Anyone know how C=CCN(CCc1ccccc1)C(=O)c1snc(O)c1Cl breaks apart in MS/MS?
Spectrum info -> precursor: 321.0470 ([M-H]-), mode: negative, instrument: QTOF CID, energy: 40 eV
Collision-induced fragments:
# S (> 30 %)
132.939 [C3ClNOS-], 73.971, 321.048 [C15H14ClN2O2S-]
# M (5–30 %)
188.953 [C5H2ClN2O2S-], 216.985, 181.007 [C7H5N2O2S-], 152.975, 146.954 [C4H2ClNOS-]
# W (≤ 5 %)
138.001, 179.998, 110.008, 200.015, 178.992 [C7H3N2O2S-], 139.969 [C4N2O2S-], 90.942, 108.999
